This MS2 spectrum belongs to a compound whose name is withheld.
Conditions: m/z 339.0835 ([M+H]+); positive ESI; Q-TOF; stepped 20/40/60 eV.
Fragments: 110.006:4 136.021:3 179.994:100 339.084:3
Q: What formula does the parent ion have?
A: C15H19N2O3S2+
Q: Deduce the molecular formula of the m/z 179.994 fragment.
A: C8H6NS2+
Q: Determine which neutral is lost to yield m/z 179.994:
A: C7H13NO3
Q: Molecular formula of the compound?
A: C15H18N2O3S2
Q: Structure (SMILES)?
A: COC(=O)C1CN(Cc2cnc(-c3cccs3)s2)CC(C)O1
